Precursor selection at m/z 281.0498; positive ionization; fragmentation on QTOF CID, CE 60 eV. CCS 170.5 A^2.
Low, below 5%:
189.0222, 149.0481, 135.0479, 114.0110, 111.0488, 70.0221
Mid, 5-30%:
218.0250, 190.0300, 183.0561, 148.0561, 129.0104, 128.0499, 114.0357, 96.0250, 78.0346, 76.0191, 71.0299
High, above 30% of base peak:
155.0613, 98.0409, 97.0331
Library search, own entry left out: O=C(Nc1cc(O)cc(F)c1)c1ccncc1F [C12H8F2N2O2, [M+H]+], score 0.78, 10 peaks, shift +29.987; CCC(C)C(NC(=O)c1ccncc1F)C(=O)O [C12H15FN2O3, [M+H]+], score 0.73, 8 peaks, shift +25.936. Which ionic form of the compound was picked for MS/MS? [M+H]+. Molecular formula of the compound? C13H10ClFN2O2. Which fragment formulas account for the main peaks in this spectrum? 129.0104 C6H6ClO+; 114.0110 C5H5ClN+; 98.0409 C5H5FN+; 97.0331 C5H4FN+; 96.0250 C5H3FN+. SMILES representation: COc1cc(NC(=O)c2ccncc2F)ccc1Cl.
